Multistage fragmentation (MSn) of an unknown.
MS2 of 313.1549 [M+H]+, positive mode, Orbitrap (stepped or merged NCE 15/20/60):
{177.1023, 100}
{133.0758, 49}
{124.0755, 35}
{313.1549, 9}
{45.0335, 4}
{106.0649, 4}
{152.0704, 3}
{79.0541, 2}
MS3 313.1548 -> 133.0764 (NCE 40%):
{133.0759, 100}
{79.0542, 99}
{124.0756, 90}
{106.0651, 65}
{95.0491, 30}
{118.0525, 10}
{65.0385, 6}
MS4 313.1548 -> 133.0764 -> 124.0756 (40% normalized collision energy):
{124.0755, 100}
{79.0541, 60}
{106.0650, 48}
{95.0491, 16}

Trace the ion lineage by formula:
C18H21N2O3+ -(C10H12O3)-> C8H9N2+
Formula: C18H20N2O3
Smiles: COc1ccc2c(c1)OCCN(C(=O)c1ncc(C)cc1C)C2
